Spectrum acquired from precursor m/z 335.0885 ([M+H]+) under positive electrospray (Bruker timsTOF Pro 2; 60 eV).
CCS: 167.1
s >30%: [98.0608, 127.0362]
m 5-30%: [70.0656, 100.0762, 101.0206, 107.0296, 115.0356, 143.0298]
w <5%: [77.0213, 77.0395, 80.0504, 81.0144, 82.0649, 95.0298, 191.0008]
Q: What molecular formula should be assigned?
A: C13H16F2N2O4S
Q: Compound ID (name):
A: (2R,3S)-4-(2,4-difluoro-5-methylbenzenesulfonyl)-2-methylmorpholine-3-carboxamide
Q: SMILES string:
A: Cc1cc(S(=O)(=O)N2CCOC(C)C2C(N)=O)c(F)cc1F
